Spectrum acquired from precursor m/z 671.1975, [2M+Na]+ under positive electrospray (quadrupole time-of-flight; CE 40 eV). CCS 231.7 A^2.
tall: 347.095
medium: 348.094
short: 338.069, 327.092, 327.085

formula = C14H14F2N4O3
